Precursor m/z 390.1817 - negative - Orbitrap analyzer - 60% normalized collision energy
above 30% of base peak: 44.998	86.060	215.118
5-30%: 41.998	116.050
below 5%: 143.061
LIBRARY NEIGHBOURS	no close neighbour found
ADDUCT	[M+HCOO]-
NEUTRAL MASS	345.1841
FORMULA	C22H23N3O
PRECURSOR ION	C23H24N3O3-
FRAGMENTS	215.118 C13H15N2O-; 116.050 C8H6N-; 86.060 C4H8NO-
DIAGNOSTIC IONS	41.998 = cyanate
GROUPS	amide; benzene ring; indole
SMILES	CCCC(=O)N(Cc1cccc2[nH]ccc12)Cc1cccc2[nH]ccc12
NAME	N,N-bis(1H-indol-4-ylmethyl)butanamide
